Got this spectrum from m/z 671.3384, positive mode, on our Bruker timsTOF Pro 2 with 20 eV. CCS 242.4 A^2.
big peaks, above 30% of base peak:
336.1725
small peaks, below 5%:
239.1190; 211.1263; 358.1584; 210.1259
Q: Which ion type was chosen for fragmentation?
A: [2M+H]+
Q: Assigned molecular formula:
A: C17H22FN3O3
Q: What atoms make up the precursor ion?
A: C34H45F2N6O6+
Q: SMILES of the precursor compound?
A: COc1ccc(C(C)NC(=O)N(C)Cc2c(C)noc2C)cc1F
